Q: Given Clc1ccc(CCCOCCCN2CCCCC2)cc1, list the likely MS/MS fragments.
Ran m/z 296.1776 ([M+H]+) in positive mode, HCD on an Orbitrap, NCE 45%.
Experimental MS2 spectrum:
Abundant | 98.096 [C6H12N+] 126.128 [C8H16N+]
Less abundant | 125.015 [C7H6Cl+]
Low abundance | 70.065 [C4H8N+] 296.179 [C17H27ClNO+]
